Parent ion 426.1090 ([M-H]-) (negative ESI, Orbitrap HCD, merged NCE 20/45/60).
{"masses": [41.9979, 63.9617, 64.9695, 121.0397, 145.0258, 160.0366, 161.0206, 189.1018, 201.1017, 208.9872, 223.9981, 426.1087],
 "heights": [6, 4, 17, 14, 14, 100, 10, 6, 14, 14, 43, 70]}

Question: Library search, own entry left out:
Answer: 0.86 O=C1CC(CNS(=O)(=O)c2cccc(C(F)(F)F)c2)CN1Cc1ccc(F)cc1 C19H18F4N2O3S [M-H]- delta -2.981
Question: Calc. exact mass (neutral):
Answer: 427.1177
Question: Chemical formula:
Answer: C19H20F3N3O3S
Question: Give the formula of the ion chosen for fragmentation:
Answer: C19H19F3N3O3S-
Question: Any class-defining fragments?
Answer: 41.9979 = cyanate
Question: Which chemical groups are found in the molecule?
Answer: amide, sulfonamide, benzene ring, pyridine, piperidine, trifluoromethyl
Question: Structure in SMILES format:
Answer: O=C(c1ccncc1)N1CCC(CNS(=O)(=O)c2ccc(C(F)(F)F)cc2)CC1
